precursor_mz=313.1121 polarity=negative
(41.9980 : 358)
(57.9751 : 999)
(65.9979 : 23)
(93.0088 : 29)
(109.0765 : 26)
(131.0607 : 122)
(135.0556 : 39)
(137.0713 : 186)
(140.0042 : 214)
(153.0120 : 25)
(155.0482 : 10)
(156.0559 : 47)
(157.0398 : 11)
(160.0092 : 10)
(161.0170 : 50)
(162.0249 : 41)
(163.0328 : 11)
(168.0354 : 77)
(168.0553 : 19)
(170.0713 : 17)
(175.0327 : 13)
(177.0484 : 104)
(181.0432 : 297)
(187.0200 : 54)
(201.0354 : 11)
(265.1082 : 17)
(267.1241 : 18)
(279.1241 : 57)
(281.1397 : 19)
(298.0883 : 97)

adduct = [M-H]-
candidate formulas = C14H20FN2O3P (-0.6 ppm), C15H20ClFN2O2 (-1.1 ppm), C16H18N4OS (-2.4 ppm); 22 CHNOPSFCl formulas within 5 ppm
formula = C16H18N4OS
fragments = 298.0883 C15H14N4OS-; 181.0432 C8H9N2OS-; 177.0484 C9H9N2S-; 168.0354 C7H8N2OS-; 140.0042 C5H4N2OS-; 137.0713 C7H9N2O-; 131.0607 C8H7N2-; 41.9980 CNO-
diagnostic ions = 41.9980 = cyanate
groups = thioether, benzene ring, imidazole, pyrimidine
smiles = CCCc1cc(=O)nc(SCc2nc3ccccc3n2C)[nH]1
instrument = Orbitrap ID-X
collision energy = 60% (normalized)
